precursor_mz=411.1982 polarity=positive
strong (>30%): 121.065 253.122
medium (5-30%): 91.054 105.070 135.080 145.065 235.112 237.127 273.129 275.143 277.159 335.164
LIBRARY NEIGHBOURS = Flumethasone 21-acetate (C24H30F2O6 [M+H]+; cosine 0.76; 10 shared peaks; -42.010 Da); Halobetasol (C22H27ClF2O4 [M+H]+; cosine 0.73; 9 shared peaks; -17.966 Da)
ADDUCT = [M+H]+
NEUTRAL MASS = 410.1905
FORMULA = C22H28F2O5
CLASS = Lipids and lipid-like molecules > Steroids and steroid derivatives > Hydroxysteroids
SMILES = CC1CC2C3CC(F)C4=CC(=O)C=CC4(C)C3(F)C(O)CC2(C)C1(O)C(=O)CO
INSTRUMENT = Orbitrap ID-X
COLLISION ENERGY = NCE 15/20/60 merged
